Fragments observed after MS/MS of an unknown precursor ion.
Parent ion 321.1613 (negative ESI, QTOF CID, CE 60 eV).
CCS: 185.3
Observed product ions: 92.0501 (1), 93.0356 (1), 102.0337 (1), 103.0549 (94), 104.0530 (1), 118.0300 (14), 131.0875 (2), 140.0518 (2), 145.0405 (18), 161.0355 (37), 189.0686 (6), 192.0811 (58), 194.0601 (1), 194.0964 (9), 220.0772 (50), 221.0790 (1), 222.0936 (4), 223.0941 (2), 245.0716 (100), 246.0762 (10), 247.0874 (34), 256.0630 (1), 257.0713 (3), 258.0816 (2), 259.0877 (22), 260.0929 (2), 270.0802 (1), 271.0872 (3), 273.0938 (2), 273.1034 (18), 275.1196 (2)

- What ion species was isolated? [M-H]-
- What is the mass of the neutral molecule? 322.1681
- Best-matching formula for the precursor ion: C20H21N2O2-
- Note: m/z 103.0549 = C8H7-
- Anyone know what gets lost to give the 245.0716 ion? C4H12O
- Identify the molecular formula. C20H22N2O2
- What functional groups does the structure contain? amide, benzene ring
- Tentative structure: CCNC(=O)c1ccccc1NC(=O)c1ccc(C2CCC2)cc1
